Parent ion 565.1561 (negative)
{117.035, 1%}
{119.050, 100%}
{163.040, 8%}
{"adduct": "[M+HCOO]-", "formula": "C25H28O12", "precursor_ion": "C26H29O14-", "rdbe": "12", "class": "Hydrolyzable tannins", "smiles": "COc1cc(C(=O)OCC2OC(Oc3ccccc3C=CC(=O)O)C(O)C(O)C2O)cc(OC)c1OC", "instrument": "Orbitrap ID-X", "collision_energy": "NCE 60%"}
